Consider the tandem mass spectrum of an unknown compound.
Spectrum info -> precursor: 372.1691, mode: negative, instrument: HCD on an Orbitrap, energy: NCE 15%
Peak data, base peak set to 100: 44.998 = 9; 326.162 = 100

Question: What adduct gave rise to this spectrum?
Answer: [M+HCOO]-
Question: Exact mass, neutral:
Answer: 327.1695
Question: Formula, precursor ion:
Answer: C18H22N5O4-
Question: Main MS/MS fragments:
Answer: 326.162 C17H20N5O2-
Question: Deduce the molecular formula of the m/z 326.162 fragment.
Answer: C17H20N5O2-
Question: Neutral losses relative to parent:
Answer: CH2O2 (formic acid from the adduct) to 326.162
Question: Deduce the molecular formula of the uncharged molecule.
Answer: C17H21N5O2
Question: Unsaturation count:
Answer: 10
Question: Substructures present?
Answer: amide, tertiary amine, benzene ring, pyrazole
Question: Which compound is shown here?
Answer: N-(3-acetamidophenyl)-2-{7-methyl-2H,4H,5H,6H,7H-pyrazolo[4,3-c]pyridin-5-yl}acetamide
Question: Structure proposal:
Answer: CC(=O)Nc1cccc(NC(=O)CN2Cc3cn[nH]c3C(C)C2)c1
